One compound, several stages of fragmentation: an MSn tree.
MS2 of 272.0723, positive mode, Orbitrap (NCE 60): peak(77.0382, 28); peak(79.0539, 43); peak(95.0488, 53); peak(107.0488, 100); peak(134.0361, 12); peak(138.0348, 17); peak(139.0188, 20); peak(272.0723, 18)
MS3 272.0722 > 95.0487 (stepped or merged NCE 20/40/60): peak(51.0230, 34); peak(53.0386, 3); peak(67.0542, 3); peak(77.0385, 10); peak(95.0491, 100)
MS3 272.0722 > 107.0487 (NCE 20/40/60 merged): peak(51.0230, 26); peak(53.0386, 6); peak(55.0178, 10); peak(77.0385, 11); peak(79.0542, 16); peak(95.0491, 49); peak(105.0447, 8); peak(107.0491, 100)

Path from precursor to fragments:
C15H11FNO3+ -(C9H4FNO2)-> C6H7O+
{"adduct": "[M+H]+", "formula": "C15H10FNO3", "class": "Azoles / Oxazoles", "name": "Prinaberel", "smiles": "C=Cc1cc(O)cc2nc(-c3ccc(O)c(F)c3)oc12"}
